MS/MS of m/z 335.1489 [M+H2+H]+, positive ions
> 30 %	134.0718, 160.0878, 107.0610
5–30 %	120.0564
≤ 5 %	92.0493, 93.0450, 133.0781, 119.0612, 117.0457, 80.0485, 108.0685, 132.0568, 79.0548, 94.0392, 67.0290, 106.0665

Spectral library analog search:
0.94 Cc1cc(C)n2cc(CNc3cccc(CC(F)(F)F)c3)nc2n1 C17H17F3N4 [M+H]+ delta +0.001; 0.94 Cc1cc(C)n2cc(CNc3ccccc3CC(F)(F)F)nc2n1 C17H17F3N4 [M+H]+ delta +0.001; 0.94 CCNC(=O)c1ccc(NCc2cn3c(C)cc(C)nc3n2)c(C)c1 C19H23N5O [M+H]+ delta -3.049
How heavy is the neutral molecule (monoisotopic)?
332.1273
Determine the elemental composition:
C19H16N4O2
What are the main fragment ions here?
160.0878 C9H10N3+; 134.0718 C7H8N3+; 107.0610 C6H7N2+
m/z 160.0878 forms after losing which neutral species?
C10H9NO2
What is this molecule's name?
6-{[(5-phenyl-1,2-oxazol-3-yl)methyl]amino}-N-(prop-2-yn-1-yl)pyridine-3-carboxamide
Inferred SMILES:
C#CCNC(=O)c1ccc(NCc2cc(-c3ccccc3)on2)nc1
Instrument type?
Bruker timsTOF Pro 2
CE:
60 eV
Collision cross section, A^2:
169.5
